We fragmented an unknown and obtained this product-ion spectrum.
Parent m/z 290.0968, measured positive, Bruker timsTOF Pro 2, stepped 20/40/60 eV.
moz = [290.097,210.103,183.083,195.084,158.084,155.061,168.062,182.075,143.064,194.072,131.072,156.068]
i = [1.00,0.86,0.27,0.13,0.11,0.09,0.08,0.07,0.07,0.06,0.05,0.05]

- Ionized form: [M+H]+
- what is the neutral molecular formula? C14H15N3O2S
- Detected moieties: aniline nitrogen; nitrile; benzene ring; pyridine
- Propose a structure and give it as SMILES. Cc1cccc2c(NCCS(C)(=O)=O)c(C#N)cnc12
